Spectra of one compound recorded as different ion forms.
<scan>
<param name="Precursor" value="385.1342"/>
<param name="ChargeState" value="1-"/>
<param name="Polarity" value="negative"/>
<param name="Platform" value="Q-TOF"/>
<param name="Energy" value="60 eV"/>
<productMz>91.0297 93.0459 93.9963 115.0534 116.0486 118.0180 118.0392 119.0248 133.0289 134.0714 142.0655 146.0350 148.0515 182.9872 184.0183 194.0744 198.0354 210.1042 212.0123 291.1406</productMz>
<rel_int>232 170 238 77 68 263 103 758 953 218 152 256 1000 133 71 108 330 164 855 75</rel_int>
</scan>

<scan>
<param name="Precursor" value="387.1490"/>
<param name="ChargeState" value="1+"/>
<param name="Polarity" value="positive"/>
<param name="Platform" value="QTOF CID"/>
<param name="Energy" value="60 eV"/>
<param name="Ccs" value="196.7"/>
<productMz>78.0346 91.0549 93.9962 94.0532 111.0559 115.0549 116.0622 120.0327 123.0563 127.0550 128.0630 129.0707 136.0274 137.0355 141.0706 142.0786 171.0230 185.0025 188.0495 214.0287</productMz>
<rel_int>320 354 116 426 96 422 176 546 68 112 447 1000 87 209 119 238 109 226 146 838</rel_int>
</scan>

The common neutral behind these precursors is 386.1415 from 385.1342 as [M-H]-, 386.1417 from 387.1490 as [M+H]+.
{"formula": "C19H22N4O3S", "fragments": "from the [M-H]- precursor, 212.0123 C7H6N3O3S-; 148.0515 C7H6N3O-; 146.0350 C7H4N3O-; 119.0248 C6H3N2O-; 118.0180 C6H2N2O-", "name": "N-[5-(methylsulfamoyl)pyridin-2-yl]-1-phenyl-2-azaspiro[3.3]heptane-2-carboxamide", "smiles": "CNS(=O)(=O)c1ccc(NC(=O)N2CC3(CCC3)C2c2ccccc2)nc1"}
